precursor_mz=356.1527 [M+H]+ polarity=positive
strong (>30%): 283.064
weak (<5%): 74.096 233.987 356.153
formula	C20H22ClN3O
fragments	283.064 C16H12ClN2O+, 74.096 C4H12N+
groups	phenol, tertiary amine, aniline nitrogen, benzene ring, pyridine, aryl chloride
smiles	CCN(CC)Cc1cc(Nc2ccnc3cc(Cl)ccc23)ccc1O
name	amodiaquine
instrument	Orbitrap ID-X
collision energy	20% (normalized)
